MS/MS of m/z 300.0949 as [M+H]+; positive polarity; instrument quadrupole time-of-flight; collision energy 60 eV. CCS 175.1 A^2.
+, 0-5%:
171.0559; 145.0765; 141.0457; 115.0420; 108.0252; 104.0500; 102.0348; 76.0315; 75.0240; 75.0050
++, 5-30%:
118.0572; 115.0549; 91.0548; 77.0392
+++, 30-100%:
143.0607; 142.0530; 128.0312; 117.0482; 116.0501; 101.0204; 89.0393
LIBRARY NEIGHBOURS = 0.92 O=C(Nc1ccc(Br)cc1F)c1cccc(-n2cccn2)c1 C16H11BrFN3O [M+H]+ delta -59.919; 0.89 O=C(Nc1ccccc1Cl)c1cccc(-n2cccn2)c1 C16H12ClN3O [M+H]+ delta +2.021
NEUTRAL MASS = 299.0870
FORMULA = C16H11F2N3O
GROUPS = amide; benzene ring; pyrazole; aryl fluoride
NAME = N-(2,4-difluorophenyl)-3-(1H-pyrazol-1-yl)benzamide
SMILES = O=C(Nc1ccc(F)cc1F)c1cccc(-n2cccn2)c1
